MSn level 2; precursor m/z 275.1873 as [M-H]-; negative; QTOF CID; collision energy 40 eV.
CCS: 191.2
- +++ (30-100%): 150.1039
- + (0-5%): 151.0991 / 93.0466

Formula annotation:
C15H24N4O
Main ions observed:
150.1039 C8H12N3-
Tentative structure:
C1CCN(C(=O)NC2CCCCC2)C(c2ncc[nH]2)C1
